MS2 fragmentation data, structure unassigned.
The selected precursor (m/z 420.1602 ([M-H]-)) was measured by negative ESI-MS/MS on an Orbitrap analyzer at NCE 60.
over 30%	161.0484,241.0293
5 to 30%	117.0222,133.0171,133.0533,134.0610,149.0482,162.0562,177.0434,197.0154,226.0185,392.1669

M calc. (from [M-H]-): 420.1602 + 1.0073 = 421.1675 Da
Of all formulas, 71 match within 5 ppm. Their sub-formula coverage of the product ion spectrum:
C18H21F2N7O3 +0.2 ppm, 100%
C20H27N3O5S +0.8 ppm, 100%
C13H27N9O3S2 -0.8 ppm, 100%
C20H25ClFN5O2 -1.4 ppm, 100%
C20H27N3O5S or C18H21F2N7O3? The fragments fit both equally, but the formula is C20H27N3O5S (+0.8 ppm, RDBE 9).
Formulas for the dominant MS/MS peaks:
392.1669 C19H26N3O4S-, loss of carbon monoxide (CO)
226.0185 C9H8NO4S-, loss of C11H18N2O
197.0154 C8H7NO3S-, loss of C12H19N2O2
162.0562 C9H8NO2-, loss of C11H18N2O3S
161.0484 C9H7NO2-, loss of C11H19N2O3S
149.0482 C8H7NO2-, loss of C12H19N2O3S
117.0222 C7H3NO-, loss of C13H23N2O4S
Substructure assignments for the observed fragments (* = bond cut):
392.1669 *Nc1cc(S(=O)(=O)N2CCC(C(=O)NC3CCCC3)CC2)ccc1OC(*)C
226.0185 *S(=O)(=O)c1ccc2c(c1)NC(=O)C(C)O2
162.0562 *c1ccc2c(c1)NC(=O)C(C)O2
161.0484 *c1ccc2c(c1)NC(=O)C(C)O2
The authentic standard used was N-cyclopentyl-1-[(2-methyl-3-oxo-3,4-dihydro-2H-1,4-benzoxazin-6-yl)sulfonyl]piperidine-4-carboxamide, C20H27N3O5S, SMILES CC1Oc2ccc(S(=O)(=O)N3CCC(C(=O)NC4CCCC4)CC3)cc2NC1=O.
